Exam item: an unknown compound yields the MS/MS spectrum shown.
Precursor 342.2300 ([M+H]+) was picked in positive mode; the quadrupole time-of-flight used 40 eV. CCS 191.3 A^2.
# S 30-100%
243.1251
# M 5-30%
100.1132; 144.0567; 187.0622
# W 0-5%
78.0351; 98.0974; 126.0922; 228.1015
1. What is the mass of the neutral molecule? 341.2216
2. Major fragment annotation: 243.1251 C13H15N4O+; 228.1015 C12H12N4O+; 187.0622 C9H7N4O+; 144.0567 C8H6N3+; 100.1132 C6H14N+
3. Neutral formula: C19H27N5O
4. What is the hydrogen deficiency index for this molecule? 9
5. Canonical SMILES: CC1CCCCN1C(=O)Nc1cc(C(C)(C)C)nn1-c1ccccn1
6. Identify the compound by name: N-[3-tert-butyl-1-(pyridin-2-yl)-1H-pyrazol-5-yl]-2-methylpiperidine-1-carboxamide
